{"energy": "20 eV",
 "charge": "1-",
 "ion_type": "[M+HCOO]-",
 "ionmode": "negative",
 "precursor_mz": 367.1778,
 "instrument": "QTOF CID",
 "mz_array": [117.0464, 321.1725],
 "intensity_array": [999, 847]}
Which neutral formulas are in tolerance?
C19H22N4O (+0.7 ppm), C9H23FN10S (-4.9 ppm), C12H19FN10 (+5.5 ppm), C16H28F2O2S (+5.6 ppm), C13H27ClN4O3 (+7.5 ppm); 25 CHNOPSFCl formulas within 10 ppm
Deduce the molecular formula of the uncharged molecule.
C19H22N4O
Major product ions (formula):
321.1725 C19H21N4O-, 117.0464 C7H5N2-
Which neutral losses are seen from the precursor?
CH2O2 (formic acid from the adduct) to 321.1725
Index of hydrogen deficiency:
11
Structure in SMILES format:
Cc1ccccc1CNC(=O)NCCCn1cnc2ccccc21
